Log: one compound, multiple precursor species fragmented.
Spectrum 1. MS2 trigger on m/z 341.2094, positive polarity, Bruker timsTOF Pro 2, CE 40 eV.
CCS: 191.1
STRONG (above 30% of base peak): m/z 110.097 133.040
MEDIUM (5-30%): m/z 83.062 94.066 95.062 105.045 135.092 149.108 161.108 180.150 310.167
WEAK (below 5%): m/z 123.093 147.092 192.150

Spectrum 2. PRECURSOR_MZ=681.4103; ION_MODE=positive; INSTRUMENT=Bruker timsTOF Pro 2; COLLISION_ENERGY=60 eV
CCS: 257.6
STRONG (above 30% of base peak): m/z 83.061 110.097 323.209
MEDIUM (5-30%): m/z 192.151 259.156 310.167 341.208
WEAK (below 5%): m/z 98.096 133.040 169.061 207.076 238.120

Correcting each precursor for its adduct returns 340.2021 from 341.2094 as [M+H]+, 340.2015 from 681.4103 as [2M+H]+.
1. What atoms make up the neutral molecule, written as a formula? C18H24N6O
2. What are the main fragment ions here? from the [2M+H]+ precursor, 341.208 C18H25N6O+; 310.167 C17H20N5O+; 259.156 C14H19N4O+; 110.097 C7H12N+; 83.061 C4H7N2+
3. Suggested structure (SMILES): CN1CCCC(CNC(=O)c2cc(C#N)cn2C)C1c1cncn1C
